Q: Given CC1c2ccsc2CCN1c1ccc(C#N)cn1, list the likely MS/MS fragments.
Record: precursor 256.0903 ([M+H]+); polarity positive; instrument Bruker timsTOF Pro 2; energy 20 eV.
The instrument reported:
    ProductMz    Height (%)    annotation
      111.027            42        C6H7S+
      120.056             5       C6H6N3+
      125.042            15        C7H9S+
      132.056            98       C7H6N3+
      137.042           100        C8H9S+
      256.091            58    C14H14N3S+
Ion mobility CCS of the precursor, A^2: 161.8
